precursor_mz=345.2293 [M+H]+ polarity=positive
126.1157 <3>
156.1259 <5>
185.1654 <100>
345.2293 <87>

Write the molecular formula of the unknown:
C19H28N4O2
Lost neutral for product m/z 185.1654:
C9H8N2O
Which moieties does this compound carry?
methoxy; tertiary amine; benzene ring; piperazine
Known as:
4-[(3-benzyl-1,2,4-oxadiazol-5-yl)methyl]-2-ethyl-1-(2-methoxyethyl)piperazine
Output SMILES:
CCC1CN(Cc2nc(Cc3ccccc3)no2)CCN1CCOC
MS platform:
Bruker timsTOF Pro 2
CE:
20 eV
CCS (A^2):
179.8
